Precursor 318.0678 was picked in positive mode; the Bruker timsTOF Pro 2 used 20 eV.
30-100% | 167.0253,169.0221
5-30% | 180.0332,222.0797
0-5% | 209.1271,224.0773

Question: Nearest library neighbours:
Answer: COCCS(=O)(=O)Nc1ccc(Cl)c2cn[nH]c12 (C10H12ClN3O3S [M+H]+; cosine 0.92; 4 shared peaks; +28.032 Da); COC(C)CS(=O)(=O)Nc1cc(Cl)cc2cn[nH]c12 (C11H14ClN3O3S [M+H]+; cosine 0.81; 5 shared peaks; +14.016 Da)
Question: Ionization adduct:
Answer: [M+H]+
Question: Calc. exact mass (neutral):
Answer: 317.0601
Question: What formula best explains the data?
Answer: C12H16ClN3O3S
Question: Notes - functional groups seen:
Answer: methoxy, aniline nitrogen, sulfonamide, benzene ring, pyrazole, aryl chloride
Question: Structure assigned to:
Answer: N-(4-chloro-1H-indazol-7-yl)-2-methoxybutane-1-sulfonamide
Question: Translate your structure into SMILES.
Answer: CCC(CS(=O)(=O)Nc1ccc(Cl)c2cn[nH]c12)OC
